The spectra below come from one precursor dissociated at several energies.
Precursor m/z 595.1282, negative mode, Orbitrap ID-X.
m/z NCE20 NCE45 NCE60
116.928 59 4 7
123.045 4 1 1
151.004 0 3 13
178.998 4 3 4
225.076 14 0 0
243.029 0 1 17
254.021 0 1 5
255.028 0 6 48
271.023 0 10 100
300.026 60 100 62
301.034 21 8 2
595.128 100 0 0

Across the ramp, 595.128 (C26H27O16-) is the base peak at the low end and 271.023 (C14H7O6-) at the high end.
{"adduct": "[M-H]-", "formula": "C26H28O16", "smiles": "O=c1c(OC2OC(CO)C(O)C(O)C2OC2OCC(O)(CO)C2O)c(-c2ccc(O)c(O)c2)oc2cc(O)cc(O)c12"}
